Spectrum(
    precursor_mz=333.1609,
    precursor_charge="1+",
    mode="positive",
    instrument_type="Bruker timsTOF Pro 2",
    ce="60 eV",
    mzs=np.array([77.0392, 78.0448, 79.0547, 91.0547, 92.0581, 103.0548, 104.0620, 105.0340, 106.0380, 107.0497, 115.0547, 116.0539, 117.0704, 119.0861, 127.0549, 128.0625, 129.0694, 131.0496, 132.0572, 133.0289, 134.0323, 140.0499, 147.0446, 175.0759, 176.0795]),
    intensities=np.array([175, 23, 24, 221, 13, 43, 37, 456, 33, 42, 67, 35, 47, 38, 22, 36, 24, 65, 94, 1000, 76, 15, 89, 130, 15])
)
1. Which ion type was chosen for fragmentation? [M+H]+
2. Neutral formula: C21H20N2O2
3. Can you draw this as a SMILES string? CC1(C)COc2c(C(=O)NC3(c4cccc(C#N)c4)CC3)cccc21
4. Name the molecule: N-[1-(3-cyanophenyl)cyclopropyl]-3,3-dimethyl-2,3-dihydro-1-benzofuran-7-carboxamide
